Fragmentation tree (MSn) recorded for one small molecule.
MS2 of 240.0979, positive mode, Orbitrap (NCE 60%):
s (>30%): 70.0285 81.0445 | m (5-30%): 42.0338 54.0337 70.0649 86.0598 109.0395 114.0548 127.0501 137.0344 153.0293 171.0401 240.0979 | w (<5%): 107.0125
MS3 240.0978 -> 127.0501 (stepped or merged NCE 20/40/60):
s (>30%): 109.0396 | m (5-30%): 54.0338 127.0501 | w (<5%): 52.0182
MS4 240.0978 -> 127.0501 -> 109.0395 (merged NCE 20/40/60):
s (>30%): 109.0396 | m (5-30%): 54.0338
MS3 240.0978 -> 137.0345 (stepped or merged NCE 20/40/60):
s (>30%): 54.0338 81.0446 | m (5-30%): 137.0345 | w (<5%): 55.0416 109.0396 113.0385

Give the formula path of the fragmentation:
C10H14N3O4+ -(C5H7NO2)-> C5H7N2O2+ -(H2O)-> C5H5N2O+
C10H14N3O4+ -(C4H9NO2)-> C6H5N2O2+
Question: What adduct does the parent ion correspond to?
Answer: [M+H]+
Question: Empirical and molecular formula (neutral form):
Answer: C10H13N3O4
Question: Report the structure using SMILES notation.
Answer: O=C(O)c1cc(C(=O)N2CCOCC2)nn1C
